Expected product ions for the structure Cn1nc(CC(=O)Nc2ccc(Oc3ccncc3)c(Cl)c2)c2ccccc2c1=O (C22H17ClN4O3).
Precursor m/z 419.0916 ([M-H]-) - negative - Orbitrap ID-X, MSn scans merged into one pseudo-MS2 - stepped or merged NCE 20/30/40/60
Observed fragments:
102.0350	55
130.0537	2
145.0771	3
158.0485	46
173.0714	100
419.0916	19
